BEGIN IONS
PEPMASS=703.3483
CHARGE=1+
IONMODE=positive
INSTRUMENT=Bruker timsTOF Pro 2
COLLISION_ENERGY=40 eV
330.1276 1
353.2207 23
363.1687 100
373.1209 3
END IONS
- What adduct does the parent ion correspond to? [2M+Na]+
- Identify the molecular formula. C20H24N2O3
- Label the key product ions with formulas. 363.1687 C20H24N2NaO3+
